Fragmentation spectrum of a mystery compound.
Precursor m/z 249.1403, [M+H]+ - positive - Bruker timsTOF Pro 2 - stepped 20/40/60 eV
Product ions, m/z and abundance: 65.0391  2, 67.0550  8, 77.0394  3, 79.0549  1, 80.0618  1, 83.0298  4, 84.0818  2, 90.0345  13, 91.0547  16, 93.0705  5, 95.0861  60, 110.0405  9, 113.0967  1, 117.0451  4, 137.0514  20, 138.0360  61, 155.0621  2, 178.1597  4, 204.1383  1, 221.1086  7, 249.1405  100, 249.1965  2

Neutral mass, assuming [M+H]+: 249.1403 - 1.0073 = 248.1330 Da.
10 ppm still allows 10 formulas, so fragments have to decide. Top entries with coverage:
C14H17FN2O +2.1 ppm, 98%
C11H18F2N2O2 -2.5 ppm, 66%
C17H16N2 +6.8 ppm, 53%
C14H20N2S -6.8 ppm, 52%
C7H14F2N8 +8.4 ppm, 53%
Chosen: C14H17FN2O. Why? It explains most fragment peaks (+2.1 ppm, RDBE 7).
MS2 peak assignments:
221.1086 C12H14FN2O+, loss of ethylene (C2H4)
137.0514 C7H6FN2+, loss of C7H12O
117.0451 C7H5N2+, loss of C7H13FO
110.0405 C6H5FN+, loss of C8H13NO
95.0861 C7H11+, loss of C7H7FN2O
91.0547 C7H7+, loss of C7H11FN2O
67.0550 C5H7+, loss of C9H11FN2O
What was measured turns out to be N#Cc1c(F)cccc1NC1(CCO)CCCC1, i.e. C14H17FN2O.
